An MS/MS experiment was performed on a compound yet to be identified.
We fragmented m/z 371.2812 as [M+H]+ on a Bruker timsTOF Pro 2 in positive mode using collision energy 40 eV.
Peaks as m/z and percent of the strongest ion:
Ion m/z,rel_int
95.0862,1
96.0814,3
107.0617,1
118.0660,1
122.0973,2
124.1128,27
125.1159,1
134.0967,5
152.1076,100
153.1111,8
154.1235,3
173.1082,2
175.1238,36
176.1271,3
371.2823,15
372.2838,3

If [M+H]+ is correct, the neutral compound is 371.2812 - 1.0073 = 370.2739 Da.
Even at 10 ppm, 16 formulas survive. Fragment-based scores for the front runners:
C19H35FN4O2 -1.3 ppm, 73%
C22H34N4O +1.8 ppm, 92%
C20H39N2O2P -2.7 ppm, 72%
Fragment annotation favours C22H34N4O, with a +1.8 ppm error and RDBE of 8.
Reading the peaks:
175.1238 C11H15N2+, loss of C11H20N2O
152.1076 C9H14NO+, loss of C13H21N3
134.0967 C9H12N+, loss of C13H23N3O
124.1128 C8H14N+, loss of C14H21N3O
Fragment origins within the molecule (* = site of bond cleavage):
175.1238 *CC1CCN(c2ccccn2)CC1
152.1076 *C(=O)C1CCN(C2CC2)CC1
124.1128 *C1CCN(C2CC2)CC1
The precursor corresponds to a C22H34N4O species with structure CCN(CC1CCN(c2ccccn2)CC1)C(=O)C1CCN(C2CC2)CC1.
